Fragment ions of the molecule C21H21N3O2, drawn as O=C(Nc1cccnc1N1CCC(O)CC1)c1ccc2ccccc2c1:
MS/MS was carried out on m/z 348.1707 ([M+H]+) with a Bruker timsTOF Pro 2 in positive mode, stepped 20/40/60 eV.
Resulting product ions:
348.171: 16 | 176.119: 62 | 155.050: 7 |
148.088: 9 | 127.055: 10 | 122.072: 100 |
120.056: 3 | 95.060: 3 | 93.045: 13
